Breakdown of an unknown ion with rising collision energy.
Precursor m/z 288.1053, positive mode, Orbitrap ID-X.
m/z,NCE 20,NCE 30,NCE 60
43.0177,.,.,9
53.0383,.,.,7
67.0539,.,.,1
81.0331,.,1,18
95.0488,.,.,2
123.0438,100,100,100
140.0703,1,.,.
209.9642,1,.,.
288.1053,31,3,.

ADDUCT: [M+H-H2O]+
FORMULA: C16H19NO3S
SMILES: Cc1cc(C(=O)NCC2(O)CCCc3sccc32)c(C)o1
